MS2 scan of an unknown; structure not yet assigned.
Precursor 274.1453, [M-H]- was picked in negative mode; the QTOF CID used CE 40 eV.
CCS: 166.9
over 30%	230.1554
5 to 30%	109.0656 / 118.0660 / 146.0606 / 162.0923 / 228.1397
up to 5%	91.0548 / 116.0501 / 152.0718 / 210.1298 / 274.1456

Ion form [M-H]-; neutral M computed as 274.1453 + 1.0073 = 275.1526.
How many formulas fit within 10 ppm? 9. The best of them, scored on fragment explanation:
C16H21NO3 +1.6 ppm, 100%
C13H22FNO4 -2.6 ppm, 73%
C10H22N5O2P +5.3 ppm, 97%
C14H18FN5 -7.4 ppm, 27%
m/z 210.1298 fits C15H16N- from C16H21NO3 but has no sub-formula in C10H22N5O2P.
Scoring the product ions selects C16H21NO3 (mass error +1.6 ppm, RDBE 7).
Top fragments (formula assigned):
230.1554 C15H20NO-, loss of carbon dioxide (CO2)
228.1397 C15H18NO-, loss of formic acid (or H2O + CO) (CH2O2)
210.1298 C15H16N-, loss of CH4O3
162.0923 C10H12NO-, loss of C6H8O2
146.0606 C9H8NO-, loss of C7H12O2
118.0660 C8H8N-, loss of C8H12O3
109.0656 C7H9O-, loss of C9H11NO2
91.0548 C7H7-, loss of C9H13NO3
Name: 3-{[(3-methylphenyl)methyl]carbamoyl}cyclohexane-1-carboxylic acid; Formula: C16H21NO3; SMILES: Cc1cccc(CNC(=O)C2CCCC(C(=O)O)C2)c1
